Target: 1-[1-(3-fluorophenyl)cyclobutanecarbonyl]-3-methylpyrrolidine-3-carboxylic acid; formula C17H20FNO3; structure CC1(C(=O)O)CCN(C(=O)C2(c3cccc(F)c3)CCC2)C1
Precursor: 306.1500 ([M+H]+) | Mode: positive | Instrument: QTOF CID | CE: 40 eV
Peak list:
s (> 30 %): 109.046; 121.046; 149.077
m (5–30 %): 129.070; 134.053; 135.061; 147.061
w (≤ 5 %): 84.082; 101.039; 128.063; 133.046
